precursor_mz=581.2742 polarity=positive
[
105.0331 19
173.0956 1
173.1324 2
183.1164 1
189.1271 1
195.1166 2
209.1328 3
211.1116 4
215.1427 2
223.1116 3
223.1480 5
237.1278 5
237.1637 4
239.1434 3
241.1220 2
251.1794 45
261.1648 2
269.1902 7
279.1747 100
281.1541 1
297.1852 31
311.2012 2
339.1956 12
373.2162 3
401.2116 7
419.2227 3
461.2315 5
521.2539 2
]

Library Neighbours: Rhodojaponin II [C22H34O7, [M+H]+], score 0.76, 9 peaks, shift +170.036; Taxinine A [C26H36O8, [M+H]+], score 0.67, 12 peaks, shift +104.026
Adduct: [M+H]+
Candidate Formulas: C33H40O9 (-0.5 ppm), C26H49Cl2F2O5P (+1.1 ppm), C28H39F6N2O2P (+2.7 ppm); 236 CHNOPSFCl formulas within 5 ppm
Formula: C33H40O9
Class: Prenol lipids
Np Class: Terpenoids > Diterpenoids
Smiles: CC(=O)OCC1=CCC2C(C=C(C)C(=O)C3(OC(C)=O)CC(C)C(OC(=O)c4ccccc4)C3C1OC(C)=O)C2(C)C
Name: Euphorbia factor L7b
Main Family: Euphorbiaceae
Instrument: Orbitrap ID-X
Collision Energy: NCE 15
